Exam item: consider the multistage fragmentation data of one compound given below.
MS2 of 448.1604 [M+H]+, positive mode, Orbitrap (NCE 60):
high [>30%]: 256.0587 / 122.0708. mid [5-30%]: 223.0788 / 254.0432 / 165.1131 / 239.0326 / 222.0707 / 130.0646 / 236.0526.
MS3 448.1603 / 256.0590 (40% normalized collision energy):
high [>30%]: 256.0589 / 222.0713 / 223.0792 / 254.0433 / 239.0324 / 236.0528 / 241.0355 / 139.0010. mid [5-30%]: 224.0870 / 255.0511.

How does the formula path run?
C24H23FN5OS+, minus C9H12N4O gives C15H11FNS+
FORMULA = C24H22FN5OS
SMILES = O=C(Cc1c(Sc2cccc(F)c2)[nH]c2ccccc12)N1CCN(c2ncccn2)CC1
NAME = 2-{2-[(3-FLUOROPHENYL)SULFANYL]-1H-INDOL-3-YL}-1-[4-(PYRIMIDIN-2-YL)PIPERAZIN-1-YL]ETHAN-1-ONE
